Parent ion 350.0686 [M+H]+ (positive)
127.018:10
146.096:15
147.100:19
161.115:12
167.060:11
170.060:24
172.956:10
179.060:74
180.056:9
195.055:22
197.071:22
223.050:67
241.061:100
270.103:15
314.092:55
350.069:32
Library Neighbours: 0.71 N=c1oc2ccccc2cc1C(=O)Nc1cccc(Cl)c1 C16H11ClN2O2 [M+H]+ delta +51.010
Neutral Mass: 349.0618
Candidate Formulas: C11H22Cl2NO5P (+0.2 ppm), C19H12ClN3O2 (-1.4 ppm), C10H14ClFN7O2P (-1.7 ppm), C11H14Cl2FN7O (-2.2 ppm); 50 CHNOPSFCl formulas within 5 ppm
Formula: C19H12ClN3O2
Precursor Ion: C19H13ClN3O2+
Fragments: 314.092 C19H12N3O2+, 270.103 C18H12N3+, 223.050 C13H7N2O2+, 197.071 C12H9N2O+, 195.055 C12H7N2O+, 179.060 C12H7N2+
Neutral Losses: ClH (hydrogen chloride) to 314.092
Groups: carboxylic acid, aniline nitrogen, benzene ring, pyridine, aryl chloride
Name: Silmitasertib
Smiles: O=C(O)c1ccc2c(c1)nc(Nc1cccc(Cl)c1)c1ccncc12
Instrument: Orbitrap ID-X
Collision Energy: NCE 60
